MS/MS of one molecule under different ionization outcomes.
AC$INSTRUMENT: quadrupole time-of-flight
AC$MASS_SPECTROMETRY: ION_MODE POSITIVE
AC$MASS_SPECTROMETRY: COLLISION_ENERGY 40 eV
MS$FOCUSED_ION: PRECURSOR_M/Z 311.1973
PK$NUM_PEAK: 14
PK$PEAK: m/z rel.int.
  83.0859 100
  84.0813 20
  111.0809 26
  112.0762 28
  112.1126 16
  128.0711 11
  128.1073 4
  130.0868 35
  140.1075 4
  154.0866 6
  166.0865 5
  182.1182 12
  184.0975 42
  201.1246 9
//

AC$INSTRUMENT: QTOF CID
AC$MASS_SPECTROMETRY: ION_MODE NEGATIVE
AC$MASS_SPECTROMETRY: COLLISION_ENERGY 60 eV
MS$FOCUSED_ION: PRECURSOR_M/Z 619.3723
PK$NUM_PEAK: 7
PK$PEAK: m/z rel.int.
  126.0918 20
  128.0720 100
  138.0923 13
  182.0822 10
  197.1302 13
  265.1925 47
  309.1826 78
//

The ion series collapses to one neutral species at 310.1900 from 311.1973 as [M+H]+, 310.1898 from 619.3723 as [2M-H]-.
- Identify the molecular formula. C16H26N2O4
- Note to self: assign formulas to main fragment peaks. from the [M+H]+ precursor, 184.0975 C9H14NO3+, 130.0868 C6H12NO2+, 112.0762 C6H10NO+, 111.0809 C7H11O+, 83.0859 C6H11+
- Elucidated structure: C1CC(C(=O)O)CN(C(=O)CCNC(=O)C2CCCCC2)C1
- Molecule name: 1-[3-(cyclohexylformamido)propanoyl]piperidine-3-carboxylic acid
